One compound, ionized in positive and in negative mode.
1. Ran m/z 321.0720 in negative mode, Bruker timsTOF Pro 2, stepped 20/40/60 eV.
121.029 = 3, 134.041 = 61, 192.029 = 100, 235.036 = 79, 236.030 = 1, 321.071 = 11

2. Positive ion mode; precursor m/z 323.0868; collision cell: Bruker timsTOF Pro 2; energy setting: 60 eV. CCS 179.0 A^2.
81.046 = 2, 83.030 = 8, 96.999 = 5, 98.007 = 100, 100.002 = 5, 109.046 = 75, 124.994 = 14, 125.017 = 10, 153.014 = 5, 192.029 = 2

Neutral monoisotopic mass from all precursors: 322.0793 from 321.0720 as [M-H]-, 322.0795 from 323.0868 as [M+H]+.
{"formula": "C15H15FN2O3S", "fragments": "from the [M-H]- precursor, 235.036 C11H8FN2OS-, 192.029 C10H7FNS-", "smiles": "COC(=O)CCNC(=O)c1cnc(Cc2ccc(F)cc2)s1"}
